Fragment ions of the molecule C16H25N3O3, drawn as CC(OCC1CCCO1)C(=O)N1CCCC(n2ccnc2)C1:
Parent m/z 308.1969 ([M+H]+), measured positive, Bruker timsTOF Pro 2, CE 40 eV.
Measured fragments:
67.054 9 C5H7+
84.081 100 C5H10N+
85.065 66 C5H9O+
101.060 2 C5H9O2+
110.096 3 C7H12N+
129.092 5 C7H13O2+
156.101 3 C8H14NO2+
Ion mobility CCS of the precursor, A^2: 167.5
